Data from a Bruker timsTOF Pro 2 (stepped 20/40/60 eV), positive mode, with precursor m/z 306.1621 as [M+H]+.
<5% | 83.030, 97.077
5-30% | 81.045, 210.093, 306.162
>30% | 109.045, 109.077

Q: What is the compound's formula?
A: C16H20FN3O2
Q: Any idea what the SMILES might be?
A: c1cnc(CN(CCC(=O)O)Cc2ccc(F)cc2)n1CC
